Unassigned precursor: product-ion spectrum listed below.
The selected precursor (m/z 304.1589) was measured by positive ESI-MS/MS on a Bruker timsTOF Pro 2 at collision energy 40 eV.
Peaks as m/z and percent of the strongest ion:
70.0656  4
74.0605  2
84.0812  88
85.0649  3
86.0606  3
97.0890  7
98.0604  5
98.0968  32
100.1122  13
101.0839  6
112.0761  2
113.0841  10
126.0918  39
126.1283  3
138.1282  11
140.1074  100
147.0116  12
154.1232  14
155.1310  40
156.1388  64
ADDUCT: [M+H]+
FORMULA: C14H25NO4S
SMILES: CC1OCCC1S(=O)(=O)C(C)C(=O)N1CCCCCC1
NAME: 1-(azepan-1-yl)-2-[(2-methyloxolan-3-yl)sulfonyl]propan-1-one
